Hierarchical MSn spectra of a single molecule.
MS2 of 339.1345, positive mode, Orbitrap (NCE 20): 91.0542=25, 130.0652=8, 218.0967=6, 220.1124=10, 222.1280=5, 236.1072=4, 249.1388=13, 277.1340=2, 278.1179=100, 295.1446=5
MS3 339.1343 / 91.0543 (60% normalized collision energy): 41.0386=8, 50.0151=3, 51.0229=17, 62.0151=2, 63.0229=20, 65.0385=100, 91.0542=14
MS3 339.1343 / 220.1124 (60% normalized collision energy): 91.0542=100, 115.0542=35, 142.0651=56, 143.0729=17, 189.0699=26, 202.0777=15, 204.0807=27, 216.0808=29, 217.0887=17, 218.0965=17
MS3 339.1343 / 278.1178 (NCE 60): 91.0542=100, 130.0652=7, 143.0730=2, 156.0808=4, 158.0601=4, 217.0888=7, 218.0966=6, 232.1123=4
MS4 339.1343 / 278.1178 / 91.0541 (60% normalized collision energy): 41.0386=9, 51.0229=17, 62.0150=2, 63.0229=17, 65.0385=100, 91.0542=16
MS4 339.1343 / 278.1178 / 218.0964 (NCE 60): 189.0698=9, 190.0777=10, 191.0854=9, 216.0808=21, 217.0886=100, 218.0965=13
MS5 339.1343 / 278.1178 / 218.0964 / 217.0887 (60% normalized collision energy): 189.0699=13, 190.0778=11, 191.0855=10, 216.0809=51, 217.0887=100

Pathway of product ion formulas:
C19H19N2O4+, minus C12H12N2O4 gives C7H7+
C19H19N2O4+, minus CH3NO2 gives C18H16NO2+, minus C11H9NO2 gives C7H7+
C19H19N2O4+, minus CH3NO2 gives C18H16NO2+, minus C2H4O2 gives C16H12N+, minus H gives C16H11N+
Adduct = [M+H]+
Formula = C19H18N2O4
Name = (2S)-3-indol-3-yl-2-[(phenylmethoxy)carbonylamino]propanoic acid
Smiles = O=C(NC(Cc1c[nH]c2ccccc12)C(=O)O)OCc1ccccc1
